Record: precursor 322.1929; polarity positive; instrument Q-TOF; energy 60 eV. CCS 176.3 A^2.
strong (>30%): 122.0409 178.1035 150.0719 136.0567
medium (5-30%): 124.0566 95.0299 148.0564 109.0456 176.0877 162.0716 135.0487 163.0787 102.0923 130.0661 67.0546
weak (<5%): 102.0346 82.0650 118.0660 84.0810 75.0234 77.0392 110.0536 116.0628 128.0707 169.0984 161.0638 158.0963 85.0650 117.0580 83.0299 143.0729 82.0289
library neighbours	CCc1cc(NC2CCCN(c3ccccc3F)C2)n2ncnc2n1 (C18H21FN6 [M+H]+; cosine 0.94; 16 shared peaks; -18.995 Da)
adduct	[M+H]+
candidate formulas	C10H24FN9S (-1.0 ppm), C17H24FN3O2 (+1.1 ppm), C12H25ClFN7 (+3.8 ppm), C15H23F4N3 (+8.8 ppm), C14H28FN3O2S (-9.3 ppm); 16 CHNOPSFCl formulas within 10 ppm
formula	C17H24FN3O2
precursor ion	C17H25FN3O2+
groups	alcohol; aniline nitrogen; urea; benzene ring; piperidine; pyrrolidine; aryl fluoride
smiles	O=C(NC1CCCN(c2ccccc2F)C1)N1CCC(CO)C1
name	N-[1-(2-fluorophenyl)piperidin-3-yl]-3-(hydroxymethyl)pyrrolidine-1-carboxamide
